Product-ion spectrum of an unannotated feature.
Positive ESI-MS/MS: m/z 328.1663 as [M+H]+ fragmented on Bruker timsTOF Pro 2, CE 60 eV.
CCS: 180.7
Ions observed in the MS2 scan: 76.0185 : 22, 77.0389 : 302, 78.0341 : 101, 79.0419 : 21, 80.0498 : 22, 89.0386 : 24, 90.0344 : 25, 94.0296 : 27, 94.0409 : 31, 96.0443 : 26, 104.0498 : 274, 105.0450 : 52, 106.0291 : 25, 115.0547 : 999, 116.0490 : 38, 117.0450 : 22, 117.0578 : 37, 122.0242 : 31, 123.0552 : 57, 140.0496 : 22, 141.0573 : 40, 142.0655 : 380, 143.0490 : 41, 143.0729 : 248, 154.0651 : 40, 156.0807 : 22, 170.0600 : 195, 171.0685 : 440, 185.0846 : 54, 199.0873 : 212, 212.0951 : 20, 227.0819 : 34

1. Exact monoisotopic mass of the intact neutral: 327.1583
2. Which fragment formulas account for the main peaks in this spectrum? 171.0685 C11H9NO+, 142.0655 C10H8N+, 77.0389 C6H5+
3. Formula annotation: C18H21N3O3
4. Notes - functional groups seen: amide; benzene ring; pyridine
5. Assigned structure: CCNC(=O)CN(CC)C(=O)c1ccnc(Oc2ccccc2)c1
